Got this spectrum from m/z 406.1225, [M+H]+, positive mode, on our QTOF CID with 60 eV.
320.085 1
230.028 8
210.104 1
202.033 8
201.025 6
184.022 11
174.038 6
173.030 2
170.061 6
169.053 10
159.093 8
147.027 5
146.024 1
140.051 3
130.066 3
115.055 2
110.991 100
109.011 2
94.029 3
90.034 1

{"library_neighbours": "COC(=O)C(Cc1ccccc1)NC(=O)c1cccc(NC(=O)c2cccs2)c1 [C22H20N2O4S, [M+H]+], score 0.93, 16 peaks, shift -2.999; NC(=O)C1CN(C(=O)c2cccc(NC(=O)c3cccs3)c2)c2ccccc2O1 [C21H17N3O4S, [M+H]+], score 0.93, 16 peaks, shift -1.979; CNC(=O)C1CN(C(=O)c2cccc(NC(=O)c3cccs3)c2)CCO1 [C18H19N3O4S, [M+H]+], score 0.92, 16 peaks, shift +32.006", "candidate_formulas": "C22H19N3O3S (+1.3 ppm), C17H20ClN7OS (+3.4 ppm), C12H17F6N7S (-4.5 ppm), C22H22ClF2NS (+5.6 ppm), C19H29Cl2NS2 (+8.3 ppm); 167 CHNOPSFCl formulas within 10 ppm", "formula": "C22H19N3O3S", "fragments": "230.028 C12H8NO2S+; 202.033 C11H8NOS+; 184.022 C11H6NS+; 159.093 C10H11N2+; 110.991 C5H3OS+", "rdbe": "15", "smiles": "N1(c2ccccc2NC(=O)c2cccc(NC(=O)c3cccs3)c2)CCCC1=O"}
